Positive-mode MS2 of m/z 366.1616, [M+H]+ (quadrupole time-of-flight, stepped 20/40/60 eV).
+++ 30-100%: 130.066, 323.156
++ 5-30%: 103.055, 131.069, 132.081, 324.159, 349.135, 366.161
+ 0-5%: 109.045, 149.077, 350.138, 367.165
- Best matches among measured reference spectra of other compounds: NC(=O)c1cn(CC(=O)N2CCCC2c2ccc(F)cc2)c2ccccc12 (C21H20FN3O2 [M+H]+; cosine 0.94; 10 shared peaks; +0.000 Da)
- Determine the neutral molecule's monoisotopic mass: 365.1540
- Which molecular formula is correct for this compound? C21H20FN3O2
- Assigned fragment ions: 349.135 C21H18FN2O2+, 323.156 C20H20FN2O+, 130.066 C9H8N+
- Fingerprint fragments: 130.066 = indolylmethyl (quinolinium); 109.045 = fluorobenzyl
- How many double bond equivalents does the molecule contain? 13
- Can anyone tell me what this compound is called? 1-{2-[3-(3-fluorophenyl)pyrrolidin-1-yl]-2-oxoethyl}-1H-indole-3-carboxamide
- Compound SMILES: NC(=O)c1cn(CC(=O)N2CCC(c3cccc(F)c3)C2)c2ccccc12
